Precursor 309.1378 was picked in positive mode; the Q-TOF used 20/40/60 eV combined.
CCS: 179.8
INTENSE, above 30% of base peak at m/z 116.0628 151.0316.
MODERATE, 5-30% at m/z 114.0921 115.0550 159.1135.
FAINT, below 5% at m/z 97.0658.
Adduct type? [M+H]+
What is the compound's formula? C16H21ClN2O2
Annotation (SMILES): NC(C(=O)NC1CCc2cc(Cl)ccc21)C1CCOCC1
